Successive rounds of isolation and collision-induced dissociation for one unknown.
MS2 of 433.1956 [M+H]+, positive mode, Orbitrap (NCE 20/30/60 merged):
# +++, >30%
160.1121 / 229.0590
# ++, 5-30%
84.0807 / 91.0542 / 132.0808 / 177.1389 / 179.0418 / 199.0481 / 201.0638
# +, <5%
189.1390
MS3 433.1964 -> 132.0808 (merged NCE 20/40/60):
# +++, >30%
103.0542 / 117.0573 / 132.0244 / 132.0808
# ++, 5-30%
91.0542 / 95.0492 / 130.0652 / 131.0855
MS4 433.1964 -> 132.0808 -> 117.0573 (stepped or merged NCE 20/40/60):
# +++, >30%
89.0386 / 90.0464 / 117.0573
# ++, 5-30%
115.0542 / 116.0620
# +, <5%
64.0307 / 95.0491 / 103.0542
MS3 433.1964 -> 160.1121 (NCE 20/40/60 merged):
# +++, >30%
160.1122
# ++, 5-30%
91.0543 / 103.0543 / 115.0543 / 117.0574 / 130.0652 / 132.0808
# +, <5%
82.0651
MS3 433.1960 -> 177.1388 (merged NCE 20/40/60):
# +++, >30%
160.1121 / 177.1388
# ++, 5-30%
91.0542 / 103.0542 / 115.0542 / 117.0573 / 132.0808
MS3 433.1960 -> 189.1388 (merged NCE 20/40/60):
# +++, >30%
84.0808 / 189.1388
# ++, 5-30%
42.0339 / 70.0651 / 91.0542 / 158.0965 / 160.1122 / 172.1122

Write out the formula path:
C21H24F3N6O+ -(C12H14F3N5O)-> C9H10N+ -(CH3)-> C8H7N+
C21H24F3N6O+ -(C10H10F3N5O)-> C11H14N+
C21H24F3N6O+ -(C10H7F3N4O)-> C11H17N2+
C21H24F3N6O+ -(C9H7F3N4O)-> C12H17N2+
Q: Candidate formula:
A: C21H23F3N6O
Q: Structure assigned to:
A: Vofopitant
Q: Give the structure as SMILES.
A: COc1ccc(-n2nnnc2C(F)(F)F)cc1CNC1CCCNC1c1ccccc1
